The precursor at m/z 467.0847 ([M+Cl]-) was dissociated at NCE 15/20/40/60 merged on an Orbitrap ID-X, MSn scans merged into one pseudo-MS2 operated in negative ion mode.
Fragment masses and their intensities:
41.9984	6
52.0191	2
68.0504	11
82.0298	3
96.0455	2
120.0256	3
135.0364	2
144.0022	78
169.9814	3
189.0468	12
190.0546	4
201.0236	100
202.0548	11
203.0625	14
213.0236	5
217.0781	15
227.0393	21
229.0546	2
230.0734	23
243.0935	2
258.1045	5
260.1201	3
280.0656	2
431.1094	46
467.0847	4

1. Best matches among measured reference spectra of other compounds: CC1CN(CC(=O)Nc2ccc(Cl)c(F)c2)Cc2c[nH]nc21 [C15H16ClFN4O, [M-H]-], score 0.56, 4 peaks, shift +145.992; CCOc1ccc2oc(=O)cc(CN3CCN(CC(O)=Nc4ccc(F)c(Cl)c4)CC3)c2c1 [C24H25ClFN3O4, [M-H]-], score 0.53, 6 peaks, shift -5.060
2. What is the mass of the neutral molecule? 432.1165
3. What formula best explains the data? C21H19ClF2N4O2
4. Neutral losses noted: ClH (hydrogen chloride) to 431.1094
5. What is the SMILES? O=C(CN1CCC2(CC1)N=C(c1cccc(F)c1)C(=O)N2)Nc1ccc(F)c(Cl)c1
